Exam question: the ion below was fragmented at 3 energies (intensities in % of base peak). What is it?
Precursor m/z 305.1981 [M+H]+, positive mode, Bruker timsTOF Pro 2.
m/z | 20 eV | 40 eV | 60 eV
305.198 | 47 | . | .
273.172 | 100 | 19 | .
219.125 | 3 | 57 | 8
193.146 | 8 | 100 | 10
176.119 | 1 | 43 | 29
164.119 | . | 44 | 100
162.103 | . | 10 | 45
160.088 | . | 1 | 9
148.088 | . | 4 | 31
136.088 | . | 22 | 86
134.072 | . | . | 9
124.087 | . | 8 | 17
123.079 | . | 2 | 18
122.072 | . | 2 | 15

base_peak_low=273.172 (C15H21N4O+); base_peak_high=164.119 (C9H14N3+)
Assigned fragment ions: 273.172 C15H21N4O+; 219.125 C11H15N4O+; 193.146 C10H17N4+; 176.119 C10H14N3+; 164.119 C9H14N3+; 162.103 C9H12N3+; 148.088 C8H10N3+; 136.088 C7H10N3+
Elemental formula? C16H24N4O2
Tentative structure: COC(C(=O)N1CCCC(c2nnc3n2CCC3)C1)C1CC1
